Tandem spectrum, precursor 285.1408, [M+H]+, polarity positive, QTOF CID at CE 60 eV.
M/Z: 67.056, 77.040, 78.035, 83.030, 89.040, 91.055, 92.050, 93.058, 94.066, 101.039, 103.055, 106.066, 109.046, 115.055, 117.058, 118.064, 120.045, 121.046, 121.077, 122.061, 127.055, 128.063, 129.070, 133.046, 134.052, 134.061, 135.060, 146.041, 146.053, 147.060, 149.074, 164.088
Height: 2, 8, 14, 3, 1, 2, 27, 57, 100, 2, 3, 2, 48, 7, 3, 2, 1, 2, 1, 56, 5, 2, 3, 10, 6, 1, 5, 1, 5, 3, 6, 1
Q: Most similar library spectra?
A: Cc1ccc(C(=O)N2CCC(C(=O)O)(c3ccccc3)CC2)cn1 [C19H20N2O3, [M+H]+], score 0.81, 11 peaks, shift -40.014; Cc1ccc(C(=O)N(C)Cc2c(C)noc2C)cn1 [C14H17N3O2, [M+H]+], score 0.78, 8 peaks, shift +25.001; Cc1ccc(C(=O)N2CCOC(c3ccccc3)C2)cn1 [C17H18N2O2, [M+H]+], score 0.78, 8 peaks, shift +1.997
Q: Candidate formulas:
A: C9H16N8O3 (-3.6 ppm), C17H17FN2O (+3.6 ppm), C11H19F3N2O3 (-4.4 ppm), C10H14F2N8 (+9.1 ppm); 25 CHNOPSFCl formulas within 10 ppm
Q: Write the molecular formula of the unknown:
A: C17H17FN2O
Q: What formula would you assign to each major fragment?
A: 134.052 C9H7F+, 133.046 C9H6F+, 122.061 C7H8NO+, 115.055 C9H7+, 109.046 C7H6F+
Q: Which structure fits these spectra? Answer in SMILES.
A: Cc1ccc(C(=O)N2CCC(c3ccc(F)cc3)C2)cn1
